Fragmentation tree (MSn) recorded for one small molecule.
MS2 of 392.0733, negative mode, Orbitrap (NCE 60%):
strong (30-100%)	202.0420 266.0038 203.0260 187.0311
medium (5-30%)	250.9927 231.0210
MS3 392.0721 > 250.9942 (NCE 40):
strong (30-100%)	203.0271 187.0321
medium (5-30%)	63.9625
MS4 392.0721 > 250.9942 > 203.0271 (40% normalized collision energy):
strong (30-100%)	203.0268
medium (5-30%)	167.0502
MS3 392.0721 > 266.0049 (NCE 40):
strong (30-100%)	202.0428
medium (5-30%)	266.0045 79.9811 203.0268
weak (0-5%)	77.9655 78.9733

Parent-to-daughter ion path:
C19H19ClNO4S- -(C7H11NO2)-> C12H8ClO2S- -(OS)-> C12H8ClO-
C19H19ClNO4S- -(C7H10O2)-> C12H9ClNO2S-
- Which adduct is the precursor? [M-H]-
- Predicted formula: C19H20ClNO4S
- Annotation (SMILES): O=C(O)C1(NS(=O)(=O)c2ccc(-c3ccc(Cl)cc3)cc2)CCCCC1
